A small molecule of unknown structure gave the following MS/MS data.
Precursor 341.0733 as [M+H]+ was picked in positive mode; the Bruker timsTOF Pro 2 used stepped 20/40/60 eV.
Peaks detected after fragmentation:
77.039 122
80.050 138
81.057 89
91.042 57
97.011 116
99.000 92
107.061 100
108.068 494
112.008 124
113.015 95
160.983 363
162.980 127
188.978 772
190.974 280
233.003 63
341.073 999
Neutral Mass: 340.0648
Precursor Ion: C15H18ClN2O3S+
Fragments: 233.003 C9H10ClO3S+; 188.978 C7H6ClO2S+; 160.983 C6H6ClOS+; 113.015 C6H6Cl+; 108.068 C6H8N2+; 107.061 C6H7N2+; 80.050 C5H6N+; 77.039 C6H5+
Diagnostic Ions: 77.039 = phenyl
Formula: C15H17ClN2O3S
Rdbe: 8
Groups: sulfonamide; benzene ring; pyridine; aryl chloride
Smiles: c1(Cl)cc(S(=O)(=O)Nc2ncccc2C)c(OCC)cc1C
Name: 5-chloro-2-ethoxy-4-methyl-N-(3-methylpyridin-2-yl)benzene-1-sulfonamide
